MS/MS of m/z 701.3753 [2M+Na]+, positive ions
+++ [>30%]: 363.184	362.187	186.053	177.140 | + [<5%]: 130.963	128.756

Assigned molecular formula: C20H25N3O2
What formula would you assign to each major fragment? 186.053 C9H9NNaO2+; 177.140 C11H17N2+
Unsaturation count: 10
Best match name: N-[(1R)-1-(3-hydroxyphenyl)ethyl]-4-(3-methylphenyl)piperazine-1-carboxamide
Compound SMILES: Cc1cccc(N2CCN(C(=O)NC(C)c3cccc(O)c3)CC2)c1
Which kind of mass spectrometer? Bruker timsTOF Pro 2
Collision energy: 20/40/60 eV combined
CCS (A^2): 268.4
